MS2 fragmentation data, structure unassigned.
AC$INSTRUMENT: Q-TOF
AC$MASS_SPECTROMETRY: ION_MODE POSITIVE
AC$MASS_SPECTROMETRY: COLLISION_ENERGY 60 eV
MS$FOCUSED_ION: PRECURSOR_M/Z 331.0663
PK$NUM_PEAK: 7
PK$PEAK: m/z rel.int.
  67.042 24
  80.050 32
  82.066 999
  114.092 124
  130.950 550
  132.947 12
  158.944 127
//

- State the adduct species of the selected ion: [M+H]+
- What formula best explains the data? C13H19BrN2O3
- Which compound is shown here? (2S,4S)-N-[(5-bromofuran-2-yl)methyl]-4-methoxy-N,1-dimethylpyrrolidine-2-carboxamide
- Give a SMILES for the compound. C1C(OC)CC(C(=O)N(C)Cc2ccc(Br)o2)N1C
